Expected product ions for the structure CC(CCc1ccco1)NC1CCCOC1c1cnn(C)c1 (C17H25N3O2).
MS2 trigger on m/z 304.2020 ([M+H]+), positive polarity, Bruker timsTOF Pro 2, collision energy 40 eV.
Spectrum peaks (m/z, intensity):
[81.034] 1.00, [82.065] 0.06, [83.050] 0.09, [83.061] 0.09, [95.061] 0.66, [106.066] 0.04, [107.061] 0.04, [109.077] 0.16, [121.077] 0.10, [123.083] 0.17, [135.092] 0.10, [136.088] 0.09, [137.072] 0.18, [147.093] 0.07, [150.103] 0.03, [164.119] 0.09, [165.103] 0.45, [167.118] 0.09, [182.129] 0.05
CCS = 168.7
